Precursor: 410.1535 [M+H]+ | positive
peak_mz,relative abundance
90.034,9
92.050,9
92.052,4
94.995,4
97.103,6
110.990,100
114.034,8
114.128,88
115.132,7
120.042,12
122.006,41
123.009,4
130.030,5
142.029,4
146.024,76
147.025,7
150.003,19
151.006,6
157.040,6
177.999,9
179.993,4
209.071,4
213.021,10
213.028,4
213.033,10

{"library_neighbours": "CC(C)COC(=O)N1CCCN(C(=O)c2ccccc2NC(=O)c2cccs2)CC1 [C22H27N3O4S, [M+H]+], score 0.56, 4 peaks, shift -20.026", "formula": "C22H23N3O3S", "smiles": "CC1CC(C)CN(C(=O)c2ccccc2NC(=O)c2ncoc2-c2cccs2)C1", "instrument": "Bruker timsTOF Pro 2", "collision_energy": "60 eV", "ccs": "277.2"}
